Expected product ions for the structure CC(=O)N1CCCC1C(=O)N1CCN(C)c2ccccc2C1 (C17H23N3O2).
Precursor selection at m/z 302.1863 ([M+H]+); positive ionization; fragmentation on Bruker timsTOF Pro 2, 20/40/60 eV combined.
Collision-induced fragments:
big peaks [>30%]: 112.0764, 302.1864, 140.0713, 70.0658
mid-size peaks [5-30%]: 146.0969, 163.1239, 183.1137, 131.0737
small peaks [<5%]: 130.0659, 134.0970
Ion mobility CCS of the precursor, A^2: 165.7
